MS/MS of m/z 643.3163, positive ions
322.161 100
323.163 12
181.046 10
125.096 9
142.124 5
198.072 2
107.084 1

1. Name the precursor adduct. [2M+H]+
2. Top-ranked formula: C18H21F2NO2
3. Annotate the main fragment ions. 322.161 C18H22F2NO2+, 181.046 C10H7F2O+, 125.096 C8H13O+
4. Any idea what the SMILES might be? CC1(C)C(NC(=O)C2CC2c2cccc(F)c2F)C2CCOC21
5. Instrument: Bruker timsTOF Pro 2
6. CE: 40 eV
7. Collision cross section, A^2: 251.8
